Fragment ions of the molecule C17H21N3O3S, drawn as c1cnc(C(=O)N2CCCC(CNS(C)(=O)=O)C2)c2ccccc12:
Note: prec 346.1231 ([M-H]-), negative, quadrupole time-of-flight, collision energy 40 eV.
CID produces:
63.9622	185	O2S-
64.9704	112	HO2S-
78.9862	362	CH3O2S-
91.9814	208	CH2NO2S-
91.9912	42
93.9968	841	CH4NO2S-
105.9998	35
128.0501	999
146.0265	51
187.0593	32
189.0696	494	C7H13N2O2S-
209.1113	45
211.1232	649	C14H15N2-
239.1192	128	C15H15N2O-
318.1304	99	C16H20N3O2S-
346.1225	625	C17H20N3O3S-
Ion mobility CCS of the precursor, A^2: 181.1
